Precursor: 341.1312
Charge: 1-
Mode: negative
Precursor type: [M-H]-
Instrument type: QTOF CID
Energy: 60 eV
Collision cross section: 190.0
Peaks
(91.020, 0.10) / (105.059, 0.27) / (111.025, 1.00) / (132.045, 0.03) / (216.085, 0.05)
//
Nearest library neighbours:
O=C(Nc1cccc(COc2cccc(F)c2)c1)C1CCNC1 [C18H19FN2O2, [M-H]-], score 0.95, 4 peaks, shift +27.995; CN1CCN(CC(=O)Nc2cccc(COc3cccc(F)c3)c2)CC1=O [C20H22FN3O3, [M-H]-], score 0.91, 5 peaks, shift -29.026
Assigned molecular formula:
C19H19FN2O3
Annotate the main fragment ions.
216.085 C13H11FNO-, 111.025 C6H4FO-, 105.059 C7H7N-
Best-matching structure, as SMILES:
c1(COc2cccc(F)c2)cccc(NC(=O)C2(C(=O)NC)CC2)c1
